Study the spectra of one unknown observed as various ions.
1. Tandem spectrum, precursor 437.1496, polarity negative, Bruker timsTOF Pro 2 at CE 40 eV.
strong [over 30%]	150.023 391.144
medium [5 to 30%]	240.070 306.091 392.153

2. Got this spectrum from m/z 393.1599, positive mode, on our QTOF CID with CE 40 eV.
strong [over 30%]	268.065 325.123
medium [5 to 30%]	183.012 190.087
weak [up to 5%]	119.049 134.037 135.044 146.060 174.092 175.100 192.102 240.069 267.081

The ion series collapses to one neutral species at 392.1514 from 437.1496 as [M+HCOO]-; 392.1526 from 393.1599 as [M+H]+.
{"formula": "C18H24N4O4S", "fragments": "from the [M+H]+ precursor, 325.123 C15H21N2O4S+, 268.065 C12H14NO4S+, 183.012 C8H7O3S+, 174.092 C11H12NO+, 119.049 C8H7O+", "smiles": "Cc1ccc(S(=O)(=O)N2CCOCC2)cc1C(=O)NCCCn1ccnc1"}
